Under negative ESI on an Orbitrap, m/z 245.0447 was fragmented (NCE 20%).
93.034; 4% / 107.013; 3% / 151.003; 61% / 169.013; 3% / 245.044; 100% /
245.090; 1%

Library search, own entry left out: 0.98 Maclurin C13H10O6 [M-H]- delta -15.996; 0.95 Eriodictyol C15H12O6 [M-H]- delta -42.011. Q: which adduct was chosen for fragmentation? [M-H]-. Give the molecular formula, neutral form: C13H10O5. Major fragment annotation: 151.003 C7H3O4-, 107.013 C6H3O2-, 93.034 C6H5O-. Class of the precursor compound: Benzenoids / Benzene and substituted derivatives. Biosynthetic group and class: Polyketides > Phloroglucinols > Acyl phloroglucinols. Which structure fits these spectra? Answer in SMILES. O=C(c1ccc(O)cc1)c1c(O)cc(O)cc1O. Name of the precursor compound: iriflophenone. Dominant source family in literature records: Iridaceae.
